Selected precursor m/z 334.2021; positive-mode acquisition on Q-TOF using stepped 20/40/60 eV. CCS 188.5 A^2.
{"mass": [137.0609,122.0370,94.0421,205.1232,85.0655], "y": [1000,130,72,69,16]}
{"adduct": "[M+H]+", "formula": "C19H27NO4", "groups": "amide, methoxy, benzene ring", "smiles": "C(NC(=O)C1CCCCO1)c1ccc(OC2CCCC2)c(OC)c1"}
